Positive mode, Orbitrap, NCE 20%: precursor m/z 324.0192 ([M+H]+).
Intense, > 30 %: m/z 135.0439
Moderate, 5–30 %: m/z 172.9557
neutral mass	323.0116
formula	C15H11Cl2NO3
precursor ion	C15H12Cl2NO3+
class	Benzenoids > Benzene and substituted derivatives > Benzoic acids and derivatives
smiles	O=C(NCc1ccc2c(c1)OCO2)c1c(Cl)cccc1Cl
name	Alda-1
